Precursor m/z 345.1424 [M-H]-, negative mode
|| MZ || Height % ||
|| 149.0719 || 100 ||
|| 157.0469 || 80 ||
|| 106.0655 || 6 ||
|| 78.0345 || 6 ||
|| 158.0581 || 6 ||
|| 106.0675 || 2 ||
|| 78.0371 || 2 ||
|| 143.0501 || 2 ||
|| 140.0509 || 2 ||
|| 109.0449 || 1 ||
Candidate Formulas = C12H20F2N8S (-0.8 ppm), C19H20F2N2O2 (+1.1 ppm), C11H24F2N4O4S (+3.0 ppm), C14H26F3O4P (-6.9 ppm), C9H24ClFN8OS (+8.8 ppm); 65 CHNOPSFCl formulas within 10 ppm
Formula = C19H20F2N2O2
Fragments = 157.0469 C8H7F2O-, 149.0719 C8H9N2O-, 106.0655 C7H8N-, 78.0345 C5H4N-
Name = N-[6-(difluoromethoxy)-1,2,3,4-tetrahydronaphthalen-1-yl]-3-ethylpyridine-4-carboxamide
Smiles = CCc1cnccc1C(=O)NC1CCCc2cc(OC(F)F)ccc21
Instrument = Bruker timsTOF Pro 2
Collision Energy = 40 eV
Ccs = 183.7
